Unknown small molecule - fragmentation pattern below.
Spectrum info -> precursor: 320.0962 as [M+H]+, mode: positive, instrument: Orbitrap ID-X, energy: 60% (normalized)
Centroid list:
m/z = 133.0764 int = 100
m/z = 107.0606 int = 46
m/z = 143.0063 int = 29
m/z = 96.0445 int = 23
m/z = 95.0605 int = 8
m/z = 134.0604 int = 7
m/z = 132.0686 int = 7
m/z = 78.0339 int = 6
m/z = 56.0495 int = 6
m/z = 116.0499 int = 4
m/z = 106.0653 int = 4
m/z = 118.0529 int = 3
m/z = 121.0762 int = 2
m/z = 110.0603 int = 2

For [M+H]+ the neutral molecule weighs 320.0962 - 1.0073 = 319.0889.
How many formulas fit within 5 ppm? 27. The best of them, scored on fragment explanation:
C16H15ClFN3O +0.5 ppm, 100%
C11H12F3N5O3 -0.9 ppm, 100%
C15H15FN3O2P +1.0 ppm, 100%
C9H17N7O2S2 +1.3 ppm, 100%
Fragment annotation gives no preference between C16H15ClFN3O and C11H12F3N5O3; C16H15ClFN3O is the formula (+0.5 ppm, RDBE 10).
Key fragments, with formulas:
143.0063 C7H5ClF+, loss of C9H11N3O
134.0604 C8H8NO+, loss of C8H8ClFN2
133.0764 C8H9N2+, loss of C8H7ClFNO
132.0686 C8H8N2+, loss of C8H8ClFNO
107.0606 C6H7N2+, loss of C10H9ClFNO
96.0445 C5H6NO+, loss of C11H10ClFN2
95.0605 C5H7N2+, loss of C11H9ClFNO
78.0339 C5H4N+, loss of C11H12ClFN2O
56.0495 C3H6N+, loss of C13H10ClFN2O
Fragment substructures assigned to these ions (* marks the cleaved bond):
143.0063 *Cc1c(F)cccc1Cl
133.0764 *C1CN(c2ccccn2)C1
132.0686 *C1CN(c2ccccn2)C1
95.0605 *N(*)c1ccccn1
So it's O=C(Cc1c(F)cccc1Cl)NC1CN(c2ccccn2)C1, which fits C16H15ClFN3O.
